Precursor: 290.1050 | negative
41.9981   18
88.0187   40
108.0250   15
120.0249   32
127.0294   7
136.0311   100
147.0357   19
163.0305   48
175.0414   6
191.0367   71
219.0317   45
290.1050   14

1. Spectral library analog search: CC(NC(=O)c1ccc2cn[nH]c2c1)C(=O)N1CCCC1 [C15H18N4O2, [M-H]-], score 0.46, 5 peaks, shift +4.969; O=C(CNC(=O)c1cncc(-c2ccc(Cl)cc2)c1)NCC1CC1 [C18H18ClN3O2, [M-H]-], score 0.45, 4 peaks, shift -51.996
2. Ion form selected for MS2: [M-H]-
3. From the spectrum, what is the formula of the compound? C13H14FN5O2
4. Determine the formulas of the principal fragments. 175.0414 C8H4FN4-; 136.0311 C6H3FN3-; 41.9981 CNO-
5. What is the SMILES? O=C(NCC(=O)N1CCCC1)c1cc(F)cc2n[nH]nc12
6. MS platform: Orbitrap ID-X
7. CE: NCE 45
